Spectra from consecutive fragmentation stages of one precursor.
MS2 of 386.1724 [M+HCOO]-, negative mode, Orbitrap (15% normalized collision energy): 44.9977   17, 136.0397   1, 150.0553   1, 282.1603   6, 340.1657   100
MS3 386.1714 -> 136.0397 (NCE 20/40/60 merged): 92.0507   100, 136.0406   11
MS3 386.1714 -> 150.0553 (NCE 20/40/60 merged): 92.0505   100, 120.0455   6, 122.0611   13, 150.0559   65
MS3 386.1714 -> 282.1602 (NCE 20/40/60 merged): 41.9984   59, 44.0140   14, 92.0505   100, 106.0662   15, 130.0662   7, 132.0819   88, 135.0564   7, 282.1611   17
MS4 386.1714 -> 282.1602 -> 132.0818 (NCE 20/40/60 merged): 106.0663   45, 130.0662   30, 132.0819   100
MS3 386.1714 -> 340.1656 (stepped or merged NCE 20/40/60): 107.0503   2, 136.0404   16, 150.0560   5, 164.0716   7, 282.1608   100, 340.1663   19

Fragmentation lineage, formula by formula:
C20H24N3O5- -(C12H16N2O3)-> C8H8NO2-
C20H24N3O5- -(C3H4O4)-> C17H20N3O- -(C8H10N2O)-> C9H10N-
C20H24N3O5- -(CH2O2)-> C19H22N3O3-
1. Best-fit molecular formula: C19H23N3O3
2. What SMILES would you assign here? Cc1cccc(OCC(=O)NCCCNC(=O)c2ccc(C)nc2)c1
